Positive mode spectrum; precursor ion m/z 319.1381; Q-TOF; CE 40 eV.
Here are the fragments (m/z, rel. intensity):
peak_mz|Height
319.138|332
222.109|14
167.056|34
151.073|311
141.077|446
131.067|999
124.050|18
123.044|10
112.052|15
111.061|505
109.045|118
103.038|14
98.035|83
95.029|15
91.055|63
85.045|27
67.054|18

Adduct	[M+H]+
Precursor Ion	C13H18F3N4O2+
Formula	C13H17F3N4O2
Smiles	O=C(C1CCC(C(F)(F)F)CC1)N1CCn2c(n[nH]c2=O)C1
Name	7-[4-(trifluoromethyl)cyclohexanecarbonyl]-2H,3H,5H,6H,7H,8H-[1,2,4]triazolo[4,3-a]pyrazin-3-one
